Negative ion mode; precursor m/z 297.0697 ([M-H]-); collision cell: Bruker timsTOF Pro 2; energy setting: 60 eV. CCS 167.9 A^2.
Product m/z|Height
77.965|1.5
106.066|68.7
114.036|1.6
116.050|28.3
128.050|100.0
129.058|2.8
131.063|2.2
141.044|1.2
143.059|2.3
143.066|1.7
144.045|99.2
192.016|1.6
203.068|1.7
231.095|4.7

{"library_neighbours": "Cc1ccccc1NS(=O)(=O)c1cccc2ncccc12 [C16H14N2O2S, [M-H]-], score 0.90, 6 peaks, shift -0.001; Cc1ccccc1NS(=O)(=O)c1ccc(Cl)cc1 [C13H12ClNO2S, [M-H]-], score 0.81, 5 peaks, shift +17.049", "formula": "C16H14N2O2S", "groups": "aniline nitrogen; sulfonamide; benzene ring; pyridine", "smiles": "Cc1ccccc1NS(=O)(=O)c1ccc2ncccc2c1", "name": "N-(2-methylphenyl)quinoline-6-sulfonamide"}
